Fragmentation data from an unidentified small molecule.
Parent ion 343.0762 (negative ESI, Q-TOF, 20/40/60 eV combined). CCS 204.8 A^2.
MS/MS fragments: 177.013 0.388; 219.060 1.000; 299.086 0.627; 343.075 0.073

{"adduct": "[M-H]-", "formula": "C17H16N2O4S", "smiles": "CC1CCc2c(sc3ncn(Cc4cc(C(=O)O)co4)c(=O)c23)C1"}
